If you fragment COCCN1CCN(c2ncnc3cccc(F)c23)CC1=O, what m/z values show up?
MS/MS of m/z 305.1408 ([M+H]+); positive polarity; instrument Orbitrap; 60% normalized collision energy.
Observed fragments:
peak 176.062 I=100 (C9H7FN3+)
peak 149.051 I=60 (C8H6FN2+)
peak 70.065 I=36 (C4H8N+)
peak 190.077 I=28 (C10H9FN3+)
peak 156.055 I=16 (C9H6N3+)
peak 59.049 I=14 (C3H7O+)
peak 102.091 I=10 (C5H12NO+)
peak 170.071 I=8 (C10H8N3+)
peak 163.067 I=8
peak 42.034 I=8 (C2H4N+)
peak 147.035 I=7 (C8H4FN2+)
peak 44.050 I=6 (C2H6N+)
peak 158.071 I=5 (C9H8N3+)
peak 177.070 I=5
peak 164.062 I=5 (C8H7FN3+)
peak 122.040 I=5
peak 172.087 I=5 (C10H10N3+)
peak 155.060 I=5 (C10H7N2+)
peak 182.071 I=4 (C11H8N3+)
peak 56.049 I=4 (C3H6N+)
